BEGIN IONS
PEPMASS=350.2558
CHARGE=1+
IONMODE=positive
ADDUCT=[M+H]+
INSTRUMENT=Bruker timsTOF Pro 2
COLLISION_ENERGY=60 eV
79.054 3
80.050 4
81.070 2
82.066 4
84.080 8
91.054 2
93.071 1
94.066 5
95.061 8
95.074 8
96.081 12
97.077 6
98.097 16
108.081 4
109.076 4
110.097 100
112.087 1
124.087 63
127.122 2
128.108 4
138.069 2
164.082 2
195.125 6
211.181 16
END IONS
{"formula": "C18H31N5O2", "smiles": "Cc1n[nH]c(C)c1NC(=O)CN1CCCC(CNC(=O)C(C)(C)C)C1"}
